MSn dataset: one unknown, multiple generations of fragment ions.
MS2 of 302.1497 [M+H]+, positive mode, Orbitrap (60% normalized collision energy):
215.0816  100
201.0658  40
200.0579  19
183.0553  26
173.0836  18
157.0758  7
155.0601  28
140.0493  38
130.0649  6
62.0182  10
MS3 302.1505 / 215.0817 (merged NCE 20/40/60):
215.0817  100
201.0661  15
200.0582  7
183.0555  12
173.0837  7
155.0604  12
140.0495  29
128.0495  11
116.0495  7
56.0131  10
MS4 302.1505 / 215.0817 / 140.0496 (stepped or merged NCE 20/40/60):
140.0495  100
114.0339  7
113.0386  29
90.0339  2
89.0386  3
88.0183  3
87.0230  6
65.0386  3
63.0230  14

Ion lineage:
C16H20N3O3+, minus C4H9NO gives C12H11N2O2+, minus C2H5NO2 gives C10H6N+
- Top-ranked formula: C16H19N3O3
- Enter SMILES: COc1cc(CNC(=O)N2CCOCC2)c2ccccc2n1
